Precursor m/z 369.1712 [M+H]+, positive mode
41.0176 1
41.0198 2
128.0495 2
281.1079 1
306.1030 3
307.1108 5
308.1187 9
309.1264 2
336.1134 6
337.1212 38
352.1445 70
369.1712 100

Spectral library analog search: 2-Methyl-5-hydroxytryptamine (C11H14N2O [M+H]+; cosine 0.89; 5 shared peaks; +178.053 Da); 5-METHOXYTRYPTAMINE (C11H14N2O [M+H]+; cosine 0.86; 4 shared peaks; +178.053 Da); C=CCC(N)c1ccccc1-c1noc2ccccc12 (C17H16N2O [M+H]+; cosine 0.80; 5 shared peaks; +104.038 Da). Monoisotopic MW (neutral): 368.1637. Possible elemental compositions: C23H20N4O (+0.6 ppm), C23H28S2 (+1.8 ppm), C9H23F3N6O6 (+2.2 ppm); 39 CHNOPSFCl formulas within 5 ppm. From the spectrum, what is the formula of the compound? C23H20N4O. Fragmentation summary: 352.1445 C23H18N3O+; 337.1212 C22H15N3O+; 336.1134 C22H14N3O+; 308.1187 C21H14N3+. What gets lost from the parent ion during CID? H3N (ammonia) to 352.1445. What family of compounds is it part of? Quinolines and derivatives / Quinoline carboxamides. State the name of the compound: cFMS Receptor Inhibitor II. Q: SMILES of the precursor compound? c1cc(-c2ccncc2)cc2ncc(C(N)=O)c(Nc3ccc(C)c(C)c3)c12. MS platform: Orbitrap ID-X, MSn scans merged into one pseudo-MS2. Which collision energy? NCE 15/20/40/45/60 merged.
